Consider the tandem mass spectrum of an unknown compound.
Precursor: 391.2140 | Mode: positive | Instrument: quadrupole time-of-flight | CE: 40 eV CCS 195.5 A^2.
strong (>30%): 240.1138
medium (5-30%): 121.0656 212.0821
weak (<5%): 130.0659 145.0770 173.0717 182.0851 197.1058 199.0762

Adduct [M+H]+ -> M = 391.2140 - 1.0073 = 390.2067 Da
76 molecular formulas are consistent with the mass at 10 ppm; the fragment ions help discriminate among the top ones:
C16H26N10S +1.2 ppm, 100%
C23H26N4O2 +2.9 ppm, 100%
C18H27ClN8 +5.1 ppm, 100%
The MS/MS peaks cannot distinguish C23H26N4O2 from C16H26N10S. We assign C23H26N4O2 (+2.9 ppm error, RDBE 13).
Interpretation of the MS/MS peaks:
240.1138 C14H14N3O+, loss of C9H13NO
212.0821 C12H10N3O+, loss of C11H17NO
121.0656 C8H9O+, loss of C15H18N4O
Our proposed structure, C1CC1c1nn(-c2ccccc2)c(NC(=O)N(C)Cc2cccc(OC)c2)c1C, matches the formula C23H26N4O2.
